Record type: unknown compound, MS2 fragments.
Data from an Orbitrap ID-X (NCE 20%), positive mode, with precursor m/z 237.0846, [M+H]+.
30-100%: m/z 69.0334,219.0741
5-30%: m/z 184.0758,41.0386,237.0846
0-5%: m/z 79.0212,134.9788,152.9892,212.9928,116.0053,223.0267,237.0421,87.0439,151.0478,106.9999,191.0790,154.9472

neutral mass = 236.0773
neutral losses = H2O (water) to 219.0741
formula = C9H11F3N2O2
rdbe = 4
groups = carboxylic acid, pyrazole, trifluoromethyl
smiles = Cc1cc(C(F)(F)F)nn1CC(C)C(=O)O
